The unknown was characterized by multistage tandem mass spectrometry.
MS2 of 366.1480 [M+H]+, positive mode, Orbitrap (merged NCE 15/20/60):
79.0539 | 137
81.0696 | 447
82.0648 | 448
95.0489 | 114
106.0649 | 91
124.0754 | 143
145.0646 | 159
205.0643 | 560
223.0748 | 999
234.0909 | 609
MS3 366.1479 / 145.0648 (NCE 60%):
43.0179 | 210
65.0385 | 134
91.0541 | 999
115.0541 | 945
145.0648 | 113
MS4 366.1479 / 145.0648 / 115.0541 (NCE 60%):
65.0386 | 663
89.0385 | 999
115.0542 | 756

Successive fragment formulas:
C17H24N3O4S+, minus C7H15N3O3S gives C10H9O+, minus CH2O gives C9H7+
Q: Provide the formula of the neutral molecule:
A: C17H23N3O4S
Q: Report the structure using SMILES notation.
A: Cc1oc2ccccc2c1CNC(=O)N1CCC(CS(N)(=O)=O)CC1
